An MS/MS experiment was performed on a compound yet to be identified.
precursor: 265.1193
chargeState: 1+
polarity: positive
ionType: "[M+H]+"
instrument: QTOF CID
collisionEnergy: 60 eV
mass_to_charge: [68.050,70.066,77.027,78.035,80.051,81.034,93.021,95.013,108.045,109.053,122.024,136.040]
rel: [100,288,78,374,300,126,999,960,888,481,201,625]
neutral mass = 264.1110
precursor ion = C13H17N2O4+
formula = C13H16N2O4
smiles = C1CC(CC(=O)O)N(C(=O)c2ccc(OC)nc2)C1
name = 2-[1-(6-methoxypyridine-3-carbonyl)pyrrolidin-2-yl]acetic acid
